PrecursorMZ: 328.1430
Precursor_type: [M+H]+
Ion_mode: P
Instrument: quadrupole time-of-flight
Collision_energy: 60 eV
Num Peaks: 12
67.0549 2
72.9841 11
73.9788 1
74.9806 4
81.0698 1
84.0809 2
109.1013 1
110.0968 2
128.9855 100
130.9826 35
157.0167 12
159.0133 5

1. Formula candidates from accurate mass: C15H22ClN3O3 (+2.3 ppm), C14H22N3O4P (+2.8 ppm), C8H18F5N5O3 (+8.4 ppm), C11H18FN9S (-10.0 ppm); 43 CHNOPSFCl formulas within 10 ppm
2. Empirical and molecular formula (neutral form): C15H22ClN3O3
3. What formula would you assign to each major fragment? 157.0167 C6H6ClN2O+, 128.9855 C4H2ClN2O+
4. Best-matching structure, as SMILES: CCn1ncc(Cl)c1C(=O)N1CCCC(C(C)(C)C(=O)O)C1
5. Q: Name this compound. 2-[1-(4-chloro-1-ethyl-1H-pyrazole-5-carbonyl)piperidin-3-yl]-2-methylpropanoic acid
